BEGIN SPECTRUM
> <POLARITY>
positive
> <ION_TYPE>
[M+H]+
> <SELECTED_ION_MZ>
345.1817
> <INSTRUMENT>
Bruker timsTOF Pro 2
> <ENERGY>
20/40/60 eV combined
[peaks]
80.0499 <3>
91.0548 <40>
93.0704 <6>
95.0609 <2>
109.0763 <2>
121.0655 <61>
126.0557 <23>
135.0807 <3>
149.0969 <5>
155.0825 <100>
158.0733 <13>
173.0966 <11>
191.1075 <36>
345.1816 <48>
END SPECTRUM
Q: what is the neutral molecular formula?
C19H24N2O4
Propose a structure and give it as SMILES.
COc1ccccc1CC(C)CC(=O)N1CC(c2cc(CO)on2)C1
Identify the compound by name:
1-{3-[5-(hydroxymethyl)-1,2-oxazol-3-yl]azetidin-1-yl}-4-(2-methoxyphenyl)-3-methylbutan-1-one
